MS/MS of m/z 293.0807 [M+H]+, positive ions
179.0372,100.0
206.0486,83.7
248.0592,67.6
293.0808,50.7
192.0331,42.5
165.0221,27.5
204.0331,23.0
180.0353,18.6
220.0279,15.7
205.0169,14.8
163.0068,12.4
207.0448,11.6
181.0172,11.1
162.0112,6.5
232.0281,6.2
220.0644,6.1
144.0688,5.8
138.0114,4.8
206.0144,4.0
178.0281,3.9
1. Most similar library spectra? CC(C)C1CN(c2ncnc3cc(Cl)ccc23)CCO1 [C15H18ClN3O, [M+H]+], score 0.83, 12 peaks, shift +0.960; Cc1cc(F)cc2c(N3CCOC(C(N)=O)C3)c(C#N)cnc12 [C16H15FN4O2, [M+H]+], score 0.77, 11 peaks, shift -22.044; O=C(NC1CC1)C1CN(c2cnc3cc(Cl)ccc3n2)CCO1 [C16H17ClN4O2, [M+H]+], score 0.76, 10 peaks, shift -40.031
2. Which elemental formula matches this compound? C13H13ClN4O2
3. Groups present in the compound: amide; benzene ring; morpholine; pyrimidine; aryl chloride
4. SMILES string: O=C(N)C1CN(c2ncnc3cc(Cl)ccc23)CCO1
5. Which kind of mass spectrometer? Bruker timsTOF Pro 2
6. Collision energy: 40 eV
7. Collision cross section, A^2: 160.7
